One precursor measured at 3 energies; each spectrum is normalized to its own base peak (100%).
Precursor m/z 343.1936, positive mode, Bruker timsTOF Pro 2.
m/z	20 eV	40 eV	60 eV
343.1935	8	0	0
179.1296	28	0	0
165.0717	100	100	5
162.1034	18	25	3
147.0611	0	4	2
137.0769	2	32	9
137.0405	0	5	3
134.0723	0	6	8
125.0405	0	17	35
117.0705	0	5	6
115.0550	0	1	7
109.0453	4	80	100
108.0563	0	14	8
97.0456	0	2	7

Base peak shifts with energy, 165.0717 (C10H10FO+) first, then 109.0453 (C7H6F+) at the top of the ramp.
Which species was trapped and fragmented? [M+H]+
Based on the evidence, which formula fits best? C19H23FN4O
Identity: N-(7-fluoro-2,3,4,5-tetrahydro-1-benzoxepin-5-yl)-1-(pyrimidin-2-yl)piperidin-4-amine
Tentative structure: C1CC(NC2CCCOc3ccc(F)cc32)CCN1c1ncccn1
